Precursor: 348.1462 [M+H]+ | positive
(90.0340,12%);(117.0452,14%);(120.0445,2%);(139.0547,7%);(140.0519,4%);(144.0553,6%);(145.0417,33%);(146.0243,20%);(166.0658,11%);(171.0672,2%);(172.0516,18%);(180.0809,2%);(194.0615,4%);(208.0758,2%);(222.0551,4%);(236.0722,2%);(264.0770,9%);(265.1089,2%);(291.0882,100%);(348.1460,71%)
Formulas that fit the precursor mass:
C19H17N5O2 (+2.0 ppm), C13H24F3NO4S (+3.2 ppm), C19H22FNO2S (+9.8 ppm); 64 CHNOPSFCl formulas within 10 ppm
Elemental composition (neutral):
C19H17N5O2
Unsaturation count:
14
Annotation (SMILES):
c1(NC(=O)c2ccc(-n3cncn3)cc2)ccccc1C(=O)NC1CC1
Which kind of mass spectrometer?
Bruker timsTOF Pro 2
Collision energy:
stepped 20/40/60 eV
CCS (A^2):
199.6
